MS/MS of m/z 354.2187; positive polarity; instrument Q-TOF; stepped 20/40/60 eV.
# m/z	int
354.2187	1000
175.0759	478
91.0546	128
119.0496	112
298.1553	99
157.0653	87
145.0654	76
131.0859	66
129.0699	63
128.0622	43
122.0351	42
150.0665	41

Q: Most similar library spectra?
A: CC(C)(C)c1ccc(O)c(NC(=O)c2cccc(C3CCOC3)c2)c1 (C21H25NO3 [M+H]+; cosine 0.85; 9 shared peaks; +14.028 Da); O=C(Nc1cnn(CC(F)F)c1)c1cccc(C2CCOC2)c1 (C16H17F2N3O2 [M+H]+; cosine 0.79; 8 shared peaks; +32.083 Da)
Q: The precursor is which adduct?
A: [M+H]+
Q: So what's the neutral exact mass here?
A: 353.2103
Q: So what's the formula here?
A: C21H27N3O2
Q: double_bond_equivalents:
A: 10
Q: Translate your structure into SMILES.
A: CC(C)Cn1ncc(NC(=O)c2cccc(C3CCOC3)c2)c1C1CC1
